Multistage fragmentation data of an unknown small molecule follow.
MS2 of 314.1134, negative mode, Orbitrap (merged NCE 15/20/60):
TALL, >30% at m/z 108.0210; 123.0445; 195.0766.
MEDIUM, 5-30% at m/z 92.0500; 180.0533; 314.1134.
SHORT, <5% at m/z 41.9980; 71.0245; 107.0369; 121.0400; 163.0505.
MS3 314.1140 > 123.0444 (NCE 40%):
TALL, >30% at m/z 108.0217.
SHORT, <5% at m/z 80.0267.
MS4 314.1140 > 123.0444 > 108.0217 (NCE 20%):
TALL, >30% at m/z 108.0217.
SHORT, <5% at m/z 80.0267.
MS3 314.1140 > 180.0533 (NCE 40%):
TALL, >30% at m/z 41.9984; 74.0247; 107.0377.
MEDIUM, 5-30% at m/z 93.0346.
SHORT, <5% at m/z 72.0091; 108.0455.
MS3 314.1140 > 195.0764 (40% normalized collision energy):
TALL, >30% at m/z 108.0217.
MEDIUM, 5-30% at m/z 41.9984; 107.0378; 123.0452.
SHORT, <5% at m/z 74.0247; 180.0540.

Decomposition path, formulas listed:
C16H16N3O4- -(C9H9N3O2)-> C7H7O2- -(CH3)-> C6H4O2-
C16H16N3O4- -(C8H8NO)-> C8H8N2O3-
C16H16N3O4- -(C7H5NO)-> C9H11N2O3-
{"adduct": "[M-H]-", "formula": "C16H17N3O4", "smiles": "COc1ccccc1OCC(=O)NNC(=O)Nc1ccccc1"}
